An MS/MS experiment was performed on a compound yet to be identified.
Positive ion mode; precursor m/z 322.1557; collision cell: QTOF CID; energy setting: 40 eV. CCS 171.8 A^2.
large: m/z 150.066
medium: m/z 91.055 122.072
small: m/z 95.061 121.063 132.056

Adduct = [M+H]+
Neutral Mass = 321.1477
Precursor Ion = C19H20N3O2+
Fragments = 150.066 C7H8N3O+, 122.072 C6H8N3+, 91.055 C7H7+
Diagnostic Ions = 91.055 = benzyl/tropylium
Formula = C19H19N3O2
Rdbe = 12
Groups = amide; lactam; benzene ring; pyridine
Smiles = c1cccc(CC2CC2CC(=O)N2CC(=O)Nc3cnccc32)c1
